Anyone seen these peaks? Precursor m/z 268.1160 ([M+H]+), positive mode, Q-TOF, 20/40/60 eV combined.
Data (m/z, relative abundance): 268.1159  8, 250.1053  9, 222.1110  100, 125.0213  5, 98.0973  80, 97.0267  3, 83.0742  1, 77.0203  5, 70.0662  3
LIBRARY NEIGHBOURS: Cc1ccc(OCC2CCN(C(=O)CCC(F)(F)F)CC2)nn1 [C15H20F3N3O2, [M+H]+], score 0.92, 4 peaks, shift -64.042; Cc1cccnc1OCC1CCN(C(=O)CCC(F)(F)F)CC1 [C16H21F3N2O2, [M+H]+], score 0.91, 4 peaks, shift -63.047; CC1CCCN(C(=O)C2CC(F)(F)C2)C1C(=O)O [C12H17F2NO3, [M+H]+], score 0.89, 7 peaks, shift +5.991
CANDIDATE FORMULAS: C11H16F3NO3 (+1.9 ppm), C7H15F2N7S (+3.6 ppm), C8H18ClN5O3 (-4.1 ppm), C9H13F4N5 (-7.4 ppm), C8H17N3O7 (+7.8 ppm); 14 CHNOPSFCl formulas within 10 ppm
FORMULA: C11H16F3NO3
SMILES: CC1(C(=O)O)CCCN(C(=O)CCC(F)(F)F)C1
NAME: 3-methyl-1-(4,4,4-trifluorobutanoyl)piperidine-3-carboxylic acid
